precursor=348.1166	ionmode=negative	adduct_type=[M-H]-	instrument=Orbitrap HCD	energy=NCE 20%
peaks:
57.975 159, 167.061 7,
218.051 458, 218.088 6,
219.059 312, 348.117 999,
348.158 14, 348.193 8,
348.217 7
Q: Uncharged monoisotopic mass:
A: 349.1249
Q: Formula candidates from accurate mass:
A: C10H25FN3O5PS (+0.6 ppm), C10H23ClF2N5O2P (-2.1 ppm), C20H19N3OS (-2.9 ppm); 38 CHNOPSFCl formulas within 5 ppm
Q: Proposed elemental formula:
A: C20H19N3OS
Q: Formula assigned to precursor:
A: C20H18N3OS-
Q: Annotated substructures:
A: lactam, benzene ring, indole
Q: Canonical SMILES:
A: CC(c1ccccc1)N1C(=O)C(Cc2c[nH]c3ccccc23)NC1=S
